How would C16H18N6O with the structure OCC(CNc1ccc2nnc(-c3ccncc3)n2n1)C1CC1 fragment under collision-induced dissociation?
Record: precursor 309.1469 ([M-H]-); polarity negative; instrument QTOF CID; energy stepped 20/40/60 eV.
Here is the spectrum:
M/Z  I(rel)  assignment
117.046  6
141.045  3
168.056  5
171.067  5
184.063  12  C9H6N5-
196.063  39  C10H6N5-
211.074  47  C10H7N6-
279.137  3  C15H15N6-
309.147  100  C16H17N6O-
